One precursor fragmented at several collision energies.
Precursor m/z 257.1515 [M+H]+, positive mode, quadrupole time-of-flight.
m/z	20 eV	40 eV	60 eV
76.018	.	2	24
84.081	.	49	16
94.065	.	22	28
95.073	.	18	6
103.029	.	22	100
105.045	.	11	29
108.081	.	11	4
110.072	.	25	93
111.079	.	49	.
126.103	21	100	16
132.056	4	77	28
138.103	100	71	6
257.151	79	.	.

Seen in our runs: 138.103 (C7H12N3+) tops the low-energy scan, 103.029 (C6H3N2+) tops the high-energy scan.
Q: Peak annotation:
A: 138.103 C7H12N3+; 132.056 C7H6N3+; 126.103 C6H12N3+; 111.079 C5H9N3+; 110.072 C5H8N3+; 105.045 C6H5N2+; 103.029 C6H3N2+; 76.018 C5H2N+
Q: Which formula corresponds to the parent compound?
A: C13H16N6
Q: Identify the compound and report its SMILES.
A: CC(C)c1nnc(CNc2ccc(C#N)cn2)n1C
